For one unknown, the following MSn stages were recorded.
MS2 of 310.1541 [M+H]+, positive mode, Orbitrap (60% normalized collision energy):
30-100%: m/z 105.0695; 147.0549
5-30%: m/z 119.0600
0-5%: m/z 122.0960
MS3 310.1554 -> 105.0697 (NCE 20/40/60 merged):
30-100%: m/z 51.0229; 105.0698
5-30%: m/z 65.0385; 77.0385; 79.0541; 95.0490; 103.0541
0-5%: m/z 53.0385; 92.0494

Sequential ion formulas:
C18H20N3O2+ -(C10H11N3O2)-> C8H9+
{"formula": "C18H19N3O2", "smiles": "O=C(CC1Nc2ccccc2NC1=O)NCCc1ccccc1"}
